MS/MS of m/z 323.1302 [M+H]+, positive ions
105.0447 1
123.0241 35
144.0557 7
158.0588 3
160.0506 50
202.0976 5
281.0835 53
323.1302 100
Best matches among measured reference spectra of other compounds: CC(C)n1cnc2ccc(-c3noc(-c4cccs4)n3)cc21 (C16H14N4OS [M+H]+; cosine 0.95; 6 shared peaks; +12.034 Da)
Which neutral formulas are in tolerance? C18H15FN4O (-0.2 ppm), C11H21F3O7 (-3.1 ppm), C14H24Cl2N2O2 (+4.5 ppm), C7H18ClF3N8O (-4.6 ppm); 26 CHNOPSFCl formulas within 5 ppm
Which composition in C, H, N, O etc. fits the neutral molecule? C18H15FN4O
Can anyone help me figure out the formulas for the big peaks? 281.0835 C15H10FN4O+, 158.0588 C8H6N4+
From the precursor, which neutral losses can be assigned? C3H6 (propene) to 281.0835
In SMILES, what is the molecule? CCCn1cnc2ccc(-c3noc(-c4ccccc4F)n3)cc21
Can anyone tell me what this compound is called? 6-[5-(2-FLUOROPHENYL)-1,2,4-OXADIAZOL-3-YL]-1-PROPYL-1H-1,3-BENZODIAZOLE
MS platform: Orbitrap ID-X
Collision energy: NCE 20/45/60 merged
